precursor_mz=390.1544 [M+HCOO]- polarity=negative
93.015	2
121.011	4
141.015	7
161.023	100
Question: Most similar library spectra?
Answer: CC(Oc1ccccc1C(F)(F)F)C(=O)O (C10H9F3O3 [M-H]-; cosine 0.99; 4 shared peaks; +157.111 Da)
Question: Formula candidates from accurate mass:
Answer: C17H22F3NO3 (+3.0 ppm), C14H27Cl2F2N3 (+3.4 ppm), C12H20F5N5O (-7.5 ppm), C15H22ClF2N5 (+8.7 ppm), C17H28FNOS2 (-10.0 ppm); 52 CHNOPSFCl formulas within 10 ppm
Question: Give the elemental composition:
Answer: C17H22F3NO3
Question: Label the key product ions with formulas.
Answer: 161.023 C7H4F3O-; 141.015 C7H3F2O-
Question: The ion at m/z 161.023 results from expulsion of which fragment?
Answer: C11H19NO4
Question: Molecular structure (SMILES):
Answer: CCC(CNC(=O)C1CCOCC1)Oc1ccccc1C(F)(F)F
Question: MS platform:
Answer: Bruker timsTOF Pro 2
Question: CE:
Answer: 60 eV
Question: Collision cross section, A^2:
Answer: 189.9
